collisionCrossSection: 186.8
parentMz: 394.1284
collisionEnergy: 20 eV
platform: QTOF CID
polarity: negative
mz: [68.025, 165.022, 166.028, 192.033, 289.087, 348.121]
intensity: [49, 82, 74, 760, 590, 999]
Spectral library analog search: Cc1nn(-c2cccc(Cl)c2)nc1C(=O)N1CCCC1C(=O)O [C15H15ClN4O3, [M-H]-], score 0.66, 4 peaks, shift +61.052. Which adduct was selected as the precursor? [M+HCOO]-. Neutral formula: C16H20ClN5O2. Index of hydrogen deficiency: 9. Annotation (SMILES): NC(=O)CC1(O)CCCN(Cc2ccc(Cl)cc2-n2cncn2)C1.
